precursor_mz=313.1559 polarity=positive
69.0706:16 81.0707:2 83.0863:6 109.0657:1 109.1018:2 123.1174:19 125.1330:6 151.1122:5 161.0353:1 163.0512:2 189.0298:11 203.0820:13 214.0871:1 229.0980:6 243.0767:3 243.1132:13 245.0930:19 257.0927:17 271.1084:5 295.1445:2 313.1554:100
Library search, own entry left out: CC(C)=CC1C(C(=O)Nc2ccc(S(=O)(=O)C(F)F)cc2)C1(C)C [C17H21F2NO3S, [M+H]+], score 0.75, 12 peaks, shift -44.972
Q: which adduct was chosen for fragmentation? [M+H]+
Monoisotopic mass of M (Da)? 312.1474
Formula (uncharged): C18H20N2O3
Fragment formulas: 257.0927 C14H13N2O3+, 245.0930 C13H13N2O3+, 243.1132 C14H15N2O2+, 203.0820 C11H11N2O2+, 189.0298 C9H5N2O3+, 125.1330 C9H17+, 123.1174 C9H15+, 69.0706 C5H9+
What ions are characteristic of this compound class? 69.0706 = prenyl cation
Predicted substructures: amide; imide; benzene ring
Predicted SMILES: CC(C)=CC1C(C(=O)Nc2ccc3c(c2)C(=O)NC3=O)C1(C)C
Which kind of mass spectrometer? Bruker timsTOF Pro 2
Which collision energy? 20 eV
CCS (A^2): 179.1
